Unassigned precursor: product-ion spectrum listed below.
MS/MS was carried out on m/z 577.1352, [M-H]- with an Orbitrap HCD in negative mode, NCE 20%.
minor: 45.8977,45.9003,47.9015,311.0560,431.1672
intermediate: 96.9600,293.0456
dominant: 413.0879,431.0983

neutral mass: 578.1424
precursor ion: C30H25O12-
fragments: 431.0983 C21H19O10-; 413.0879 C21H17O9-; 293.0456 C17H9O5-
neutral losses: C9H6O2 (a coumaroyl unit) to 431.0983
formula: C30H26O12
rdbe: 18
class: Flavonoids
groups: ester; phenol; alcohol; benzene ring
name: Vitexin 2''-O-p-coumarate
smiles: O=C(C=Cc1ccc(O)cc1)OC1C(c2c(O)cc(O)c3c(=O)cc(-c4ccc(O)cc4)oc23)OC(CO)C(O)C1O
